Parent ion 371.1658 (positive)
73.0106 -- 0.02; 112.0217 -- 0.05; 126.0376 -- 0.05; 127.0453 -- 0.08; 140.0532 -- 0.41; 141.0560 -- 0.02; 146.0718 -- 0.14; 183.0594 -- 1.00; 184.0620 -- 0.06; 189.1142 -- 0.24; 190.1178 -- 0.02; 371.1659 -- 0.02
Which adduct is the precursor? [M+H]+. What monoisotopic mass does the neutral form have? 370.1576. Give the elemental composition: C18H22N6OS. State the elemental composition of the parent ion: C18H23N6OS+. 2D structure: Cc1cnc(C(C)CNC(=O)N2CCN(c3ncccc3C#N)CC2)s1. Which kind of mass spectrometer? Bruker timsTOF Pro 2. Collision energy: stepped 20/40/60 eV. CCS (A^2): 191.3.
